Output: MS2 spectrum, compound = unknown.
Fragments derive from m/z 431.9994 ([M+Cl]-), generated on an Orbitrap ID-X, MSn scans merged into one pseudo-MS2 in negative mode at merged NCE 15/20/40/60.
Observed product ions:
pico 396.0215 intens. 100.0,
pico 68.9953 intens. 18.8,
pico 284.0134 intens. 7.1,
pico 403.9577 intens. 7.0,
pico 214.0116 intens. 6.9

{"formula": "C16H10ClF6NO2", "smiles": "O=C(Nc1ccc(C(O)(C(F)(F)F)C(F)(F)F)cc1)c1ccccc1Cl"}
